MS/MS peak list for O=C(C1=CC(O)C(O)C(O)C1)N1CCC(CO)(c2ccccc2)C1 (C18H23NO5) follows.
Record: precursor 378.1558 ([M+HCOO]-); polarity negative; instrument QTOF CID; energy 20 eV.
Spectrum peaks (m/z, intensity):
strong (>30%): 378.156
medium (5-30%): 266.119 [C17H16NO2-] 284.130 [C17H18NO3-] 296.131 [C18H18NO3-] 314.141 [C18H20NO4-] 332.150 [C18H22NO5-]
weak (<5%): 228.104 [C14H14NO2-] 256.133 [C16H18NO2-] 258.112 [C15H16NO3-] 288.127 [C16H18NO4-]
CCS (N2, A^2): 185.6
